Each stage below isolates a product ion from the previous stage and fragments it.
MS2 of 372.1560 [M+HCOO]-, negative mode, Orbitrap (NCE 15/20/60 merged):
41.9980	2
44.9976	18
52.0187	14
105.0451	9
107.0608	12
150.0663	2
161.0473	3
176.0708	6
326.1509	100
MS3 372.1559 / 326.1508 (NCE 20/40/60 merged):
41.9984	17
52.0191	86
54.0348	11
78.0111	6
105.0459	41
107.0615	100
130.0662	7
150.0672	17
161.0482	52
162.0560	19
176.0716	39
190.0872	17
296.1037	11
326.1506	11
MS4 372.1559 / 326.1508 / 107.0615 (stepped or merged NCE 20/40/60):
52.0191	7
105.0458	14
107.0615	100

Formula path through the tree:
C19H22N3O5-, minus CH2O2 gives C18H20N3O3-, minus C12H13NO3 gives C6H7N2-
- Which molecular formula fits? C18H21N3O3
- Report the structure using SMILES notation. COc1cc2c(cc1OC)C(NC(=O)c1n[nH]c3c1CCC3)CC2
